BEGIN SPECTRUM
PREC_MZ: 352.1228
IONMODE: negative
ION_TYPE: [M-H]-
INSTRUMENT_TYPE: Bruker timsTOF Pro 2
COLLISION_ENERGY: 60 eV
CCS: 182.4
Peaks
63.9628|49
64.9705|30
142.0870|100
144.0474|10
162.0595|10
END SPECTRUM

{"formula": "C17H23NO5S", "name": "2-{1-[2-(2,3-dihydro-1-benzofuran-5-yl)ethanesulfonyl]piperidin-2-yl}acetic acid", "smiles": "O=C(O)CC1CCCCN1S(=O)(=O)CCc1ccc2c(c1)CCO2"}
